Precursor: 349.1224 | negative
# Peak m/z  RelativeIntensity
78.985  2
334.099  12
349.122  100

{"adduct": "[M-H]-", "formula": "C17H22N2O4S", "fragments": "334.099 C16H18N2O4S-", "neutral_losses": "CH3 (a methyl radical) to 334.099", "smiles": "COc1ccc2[nH]cc(CC(=O)N3CCC(CS(C)(=O)=O)C3)c2c1", "instrument": "Orbitrap ID-X", "collision_energy": "NCE 20%"}
